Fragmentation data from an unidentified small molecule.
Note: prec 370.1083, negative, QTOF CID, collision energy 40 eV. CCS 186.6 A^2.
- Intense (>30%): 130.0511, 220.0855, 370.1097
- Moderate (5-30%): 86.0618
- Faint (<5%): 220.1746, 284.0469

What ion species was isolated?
[M-H]-
Deduce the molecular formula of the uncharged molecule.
C15H21N3O6S
Connectivity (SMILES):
O=C(Oc1cccc(NS(=O)(=O)N2CCOCC2)c1)N1CCOCC1
